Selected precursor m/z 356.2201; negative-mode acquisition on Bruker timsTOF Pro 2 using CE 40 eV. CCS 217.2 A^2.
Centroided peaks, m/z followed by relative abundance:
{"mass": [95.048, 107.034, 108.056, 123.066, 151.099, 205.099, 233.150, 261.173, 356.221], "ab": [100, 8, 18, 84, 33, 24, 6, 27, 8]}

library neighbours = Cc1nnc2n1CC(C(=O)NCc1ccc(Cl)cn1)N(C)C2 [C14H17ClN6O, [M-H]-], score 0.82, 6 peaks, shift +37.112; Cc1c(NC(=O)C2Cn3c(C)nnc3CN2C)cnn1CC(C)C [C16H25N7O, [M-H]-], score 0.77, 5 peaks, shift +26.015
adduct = [M-H]-
candidate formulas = C18H27N7O (-0.9 ppm), C15H33F2N3O2S (+3.4 ppm), C14H33ClFN5O2 (-9.3 ppm); 27 CHNOPSFCl formulas within 10 ppm
formula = C18H27N7O
precursor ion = C18H26N7O-
fragments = 261.173 C14H21N4O-; 151.099 C7H11N4-; 123.066 C5H7N4-
smiles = Cc1nnc2n1CC(C(=O)Nc1cn(C)nc1C1CCCCC1)N(C)C2
